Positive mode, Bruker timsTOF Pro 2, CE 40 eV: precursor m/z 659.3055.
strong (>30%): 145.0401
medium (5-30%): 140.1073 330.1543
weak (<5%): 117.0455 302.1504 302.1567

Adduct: [2M+H]+
Formula: C16H19N5O3
Fragments: 330.1543 C16H20N5O3+, 140.1073 C8H14NO+
Name: 3-{1-[3-(1H-1,2,3,4-tetrazol-1-yl)benzoyl]piperidin-2-yl}propanoic acid
Smiles: O=C(O)CCC1CCCCN1C(=O)c1cccc(-n2cnnn2)c1
